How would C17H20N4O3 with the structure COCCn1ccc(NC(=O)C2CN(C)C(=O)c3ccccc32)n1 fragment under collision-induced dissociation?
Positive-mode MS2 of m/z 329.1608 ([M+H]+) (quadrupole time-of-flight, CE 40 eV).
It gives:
145.029 62 C9H5O2+
160.077 47 C10H10NO+
200.082 67 C11H10N3O+
226.098 99 C13H12N3O+
228.078 38 C12H10N3O2+
254.093 46 C14H12N3O2+
258.124 48 C14H16N3O2+
286.119 100 C15H16N3O3+
